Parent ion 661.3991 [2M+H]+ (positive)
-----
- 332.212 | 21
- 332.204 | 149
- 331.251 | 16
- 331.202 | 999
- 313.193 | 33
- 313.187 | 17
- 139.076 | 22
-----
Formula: C19H26N2O3
Rdbe: 8
Smiles: O=C(N1CCC(O)(Cc2ccncc2)CC1)C12CCCC1OCC2
Instrument: Bruker timsTOF Pro 2
Collision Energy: 40 eV
